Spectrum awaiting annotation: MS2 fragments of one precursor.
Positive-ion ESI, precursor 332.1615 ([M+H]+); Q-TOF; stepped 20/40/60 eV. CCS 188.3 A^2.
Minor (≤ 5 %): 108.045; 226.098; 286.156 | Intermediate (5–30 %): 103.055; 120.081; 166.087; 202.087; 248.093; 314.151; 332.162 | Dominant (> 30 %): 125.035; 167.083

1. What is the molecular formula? C17H21N3O4
2. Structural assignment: CC(C)c1noc(CCC(=O)Nc2ccc(C(C)C(=O)O)cc2)n1
3. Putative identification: 2-(4-{3-[3-(propan-2-yl)-1,2,4-oxadiazol-5-yl]propanamido}phenyl)propanoic acid
